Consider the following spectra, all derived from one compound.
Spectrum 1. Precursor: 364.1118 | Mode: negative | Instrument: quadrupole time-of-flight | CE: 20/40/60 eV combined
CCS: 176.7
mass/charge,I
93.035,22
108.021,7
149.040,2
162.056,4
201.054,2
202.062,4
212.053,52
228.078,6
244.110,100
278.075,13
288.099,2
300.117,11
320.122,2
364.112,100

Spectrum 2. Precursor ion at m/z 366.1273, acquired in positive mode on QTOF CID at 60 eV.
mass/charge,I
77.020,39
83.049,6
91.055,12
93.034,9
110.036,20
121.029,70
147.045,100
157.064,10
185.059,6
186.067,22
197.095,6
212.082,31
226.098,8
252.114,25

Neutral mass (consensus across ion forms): 365.1191 from 364.1118 as [M-H]-; 365.1200 from 366.1273 as [M+H]+
What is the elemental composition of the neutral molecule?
C17H17F2N3O4
What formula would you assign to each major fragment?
from the [M+H]+ precursor, 212.082 C12H10N3O+, 147.045 C9H7O2+, 77.020 C3H3F2+
Give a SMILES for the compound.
CC(C)(C(=O)O)n1ccc(NC(=O)c2ccc(OC3CC3(F)F)cc2)n1
Compound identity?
2-{3-[4-(2,2-difluorocyclopropoxy)benzamido]-1H-pyrazol-1-yl}-2-methylpropanoic acid
